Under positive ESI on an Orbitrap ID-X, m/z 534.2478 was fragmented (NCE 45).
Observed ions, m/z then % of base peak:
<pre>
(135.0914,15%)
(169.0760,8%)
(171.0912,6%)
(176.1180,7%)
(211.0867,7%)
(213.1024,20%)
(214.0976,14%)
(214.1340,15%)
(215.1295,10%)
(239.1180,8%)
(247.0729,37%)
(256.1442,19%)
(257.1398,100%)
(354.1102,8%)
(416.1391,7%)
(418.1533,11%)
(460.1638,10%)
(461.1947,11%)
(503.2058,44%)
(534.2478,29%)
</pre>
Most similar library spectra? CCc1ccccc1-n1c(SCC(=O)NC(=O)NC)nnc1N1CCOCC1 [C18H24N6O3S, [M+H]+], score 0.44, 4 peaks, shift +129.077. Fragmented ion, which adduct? [M+H]+. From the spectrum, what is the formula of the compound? C30H30F3N5O. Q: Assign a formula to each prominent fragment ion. 503.2058 C29H26F3N4O+, 461.1947 C27H24F3N4+, 460.1638 C27H21F3N3O+, 418.1533 C25H19F3N3+, 257.1398 C14H17N4O+, 215.1295 C12H15N4+, 213.1024 C13H13N2O+, 135.0914 C8H11N2+. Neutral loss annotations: CH5N (methylamine) to 503.2058. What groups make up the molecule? amide, secondary amine, aniline nitrogen, benzene ring, piperazine, pyrazole, trifluoromethyl. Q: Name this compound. ILK-IN-2. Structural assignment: CNC(=O)CCc1cc(-c2ccc(-c3ccc(C(F)(F)F)cc3)cc2)nn1-c1ccc(N2CCNCC2)cc1.
